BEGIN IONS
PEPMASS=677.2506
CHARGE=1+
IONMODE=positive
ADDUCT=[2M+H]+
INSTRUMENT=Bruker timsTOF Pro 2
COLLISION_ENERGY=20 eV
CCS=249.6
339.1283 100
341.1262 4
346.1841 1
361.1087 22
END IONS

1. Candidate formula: C15H19FN4O2S
2. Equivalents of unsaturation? 8
